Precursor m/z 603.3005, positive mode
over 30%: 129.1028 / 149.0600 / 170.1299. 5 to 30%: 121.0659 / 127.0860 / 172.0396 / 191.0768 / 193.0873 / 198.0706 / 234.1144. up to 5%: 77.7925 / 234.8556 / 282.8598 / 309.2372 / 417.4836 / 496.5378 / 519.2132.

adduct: [2M+H]+
neutral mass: 301.1460
formula: C13H23N3O3S
name: 1-{1-[(1-methylcyclopropyl)methanesulfonyl]piperidin-3-yl}imidazolidin-2-one
smiles: CC1(CS(=O)(=O)N2CCCC(N3CCNC3=O)C2)CC1
instrument: Bruker timsTOF Pro 2
collision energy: 60 eV
ccs: 243.9
